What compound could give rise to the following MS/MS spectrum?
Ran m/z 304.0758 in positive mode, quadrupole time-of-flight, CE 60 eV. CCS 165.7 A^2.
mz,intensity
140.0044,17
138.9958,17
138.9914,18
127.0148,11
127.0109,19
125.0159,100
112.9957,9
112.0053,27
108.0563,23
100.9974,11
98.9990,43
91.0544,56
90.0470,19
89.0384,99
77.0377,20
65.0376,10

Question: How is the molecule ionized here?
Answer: [M+H]+
Question: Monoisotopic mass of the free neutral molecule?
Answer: 303.0696
Question: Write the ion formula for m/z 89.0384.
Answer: C7H5+
Question: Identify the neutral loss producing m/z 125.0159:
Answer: C6H13NO3S
Question: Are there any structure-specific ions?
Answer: 125.0159 = chlorobenzyl, 77.0377 = phenyl
Question: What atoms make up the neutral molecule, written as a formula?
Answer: C13H18ClNO3S
Question: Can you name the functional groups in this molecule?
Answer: methoxy; sulfonamide; benzene ring; aryl chloride
Question: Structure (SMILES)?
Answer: COc1cc(C)c(Cl)cc1S(=O)(=O)NC1CCCC1
